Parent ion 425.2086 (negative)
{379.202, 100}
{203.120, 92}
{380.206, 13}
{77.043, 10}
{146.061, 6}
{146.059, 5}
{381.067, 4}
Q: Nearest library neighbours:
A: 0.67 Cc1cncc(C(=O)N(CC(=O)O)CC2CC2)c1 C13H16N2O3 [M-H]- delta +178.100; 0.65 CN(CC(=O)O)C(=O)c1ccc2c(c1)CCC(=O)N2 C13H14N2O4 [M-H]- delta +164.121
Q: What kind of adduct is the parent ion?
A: [M+HCOO]-
Q: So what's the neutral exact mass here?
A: 380.2100
Q: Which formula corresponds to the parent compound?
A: C23H28N2O3
Q: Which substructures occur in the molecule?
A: amide, benzene ring, piperidine
Q: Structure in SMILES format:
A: C1(NC(=O)c2ccccc2)CCN(C(=O)CCc2ccccc2OCC)CC1
Q: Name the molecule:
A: N-{1-[3-(2-ethoxyphenyl)propanoyl]piperidin-4-yl}benzamide
Q: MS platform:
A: Bruker timsTOF Pro 2
Q: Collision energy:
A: stepped 20/40/60 eV
Q: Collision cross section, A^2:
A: 202.9
